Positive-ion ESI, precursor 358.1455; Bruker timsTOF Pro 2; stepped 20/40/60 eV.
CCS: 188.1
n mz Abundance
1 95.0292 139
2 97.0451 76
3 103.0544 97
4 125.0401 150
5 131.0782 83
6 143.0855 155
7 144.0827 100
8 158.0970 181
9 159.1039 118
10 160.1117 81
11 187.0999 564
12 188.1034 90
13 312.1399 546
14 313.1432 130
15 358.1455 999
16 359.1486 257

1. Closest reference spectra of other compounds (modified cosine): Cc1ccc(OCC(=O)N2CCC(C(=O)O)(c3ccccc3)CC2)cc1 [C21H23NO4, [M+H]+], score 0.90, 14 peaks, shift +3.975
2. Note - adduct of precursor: [M+H]+
3. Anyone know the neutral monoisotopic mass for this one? 357.1376
4. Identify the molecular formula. C20H20FNO4
5. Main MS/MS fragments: 312.1399 C19H19FNO2+; 158.0970 C11H12N+; 143.0855 C11H11+; 125.0401 C7H6FO+; 95.0292 C6H4F+
6. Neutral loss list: CH2O2 (formic acid (or H2O + CO)) to 312.1399
7. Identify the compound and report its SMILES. O=C(COc1ccc(F)cc1)N1CCC(C(=O)O)(c2ccccc2)CC1
